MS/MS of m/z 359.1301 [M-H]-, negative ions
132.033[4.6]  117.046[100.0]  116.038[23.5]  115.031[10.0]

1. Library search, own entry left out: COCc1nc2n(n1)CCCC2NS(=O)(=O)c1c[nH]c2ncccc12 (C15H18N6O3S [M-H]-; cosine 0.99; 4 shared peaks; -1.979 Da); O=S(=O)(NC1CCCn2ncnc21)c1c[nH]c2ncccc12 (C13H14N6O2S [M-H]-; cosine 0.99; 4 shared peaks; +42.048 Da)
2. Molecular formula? C16H20N6O2S
3. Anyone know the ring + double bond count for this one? 10
4. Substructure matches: sulfonamide, pyridine
5. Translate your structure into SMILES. CC(C)c1nc2n(n1)CCCC2NS(=O)(=O)c1c[nH]c2ncccc12
6. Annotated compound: N-[2-(propan-2-yl)-5H,6H,7H,8H-[1,2,4]triazolo[1,5-a]pyridin-8-yl]-1H-pyrrolo[2,3-b]pyridine-3-sulfonamide
7. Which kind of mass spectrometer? Bruker timsTOF Pro 2
8. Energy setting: 60 eV
9. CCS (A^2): 187.3
